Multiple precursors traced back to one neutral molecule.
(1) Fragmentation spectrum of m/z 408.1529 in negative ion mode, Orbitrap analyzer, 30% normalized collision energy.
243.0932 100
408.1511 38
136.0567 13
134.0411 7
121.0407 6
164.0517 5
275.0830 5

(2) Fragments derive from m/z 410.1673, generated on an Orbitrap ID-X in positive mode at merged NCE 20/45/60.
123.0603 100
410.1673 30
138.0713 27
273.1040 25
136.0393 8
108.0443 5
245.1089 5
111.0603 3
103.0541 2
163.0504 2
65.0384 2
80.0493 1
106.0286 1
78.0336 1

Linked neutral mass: 409.1602 from 408.1529 as [M-H]-, 409.1600 from 410.1673 as [M+H]+
Formula	C23H21F2N3O2
Fragments	from the [M+H]+ precursor, 273.1040 C15H14FN2O2+, 138.0713 C8H9FN+, 136.0393 C7H6NO2+, 123.0603 C8H8F+, 108.0443 C6H6NO+
Smiles	Cc1cc(CNC(=O)c2cncc(C(=O)NCc3ccc(F)c(C)c3)c2)ccc1F
